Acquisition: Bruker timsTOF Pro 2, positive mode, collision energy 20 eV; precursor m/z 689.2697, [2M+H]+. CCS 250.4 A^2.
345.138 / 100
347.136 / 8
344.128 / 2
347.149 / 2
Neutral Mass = 344.1307
Formula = C17H20N4O2S
